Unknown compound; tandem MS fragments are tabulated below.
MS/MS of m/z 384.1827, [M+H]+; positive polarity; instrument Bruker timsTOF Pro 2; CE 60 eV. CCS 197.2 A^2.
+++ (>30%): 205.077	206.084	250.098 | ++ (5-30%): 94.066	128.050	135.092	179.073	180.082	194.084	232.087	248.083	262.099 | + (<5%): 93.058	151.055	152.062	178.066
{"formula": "C23H21N5O", "smiles": "Cn1nc(C2CC2)cc1CNC(=O)c1cc(-c2ccncc2)nc2ccccc12", "name": "N-[(3-cyclopropyl-1-methyl-1H-pyrazol-5-yl)methyl]-2-(pyridin-4-yl)quinoline-4-carboxamide"}
